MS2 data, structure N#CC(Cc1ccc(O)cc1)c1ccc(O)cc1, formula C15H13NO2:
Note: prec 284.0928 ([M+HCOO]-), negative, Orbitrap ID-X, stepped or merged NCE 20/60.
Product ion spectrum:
above 30% of base peak: 132.045, 211.076, 131.037, 238.086, 210.068 | 5-30%: 44.998 | below 5%: 146.024
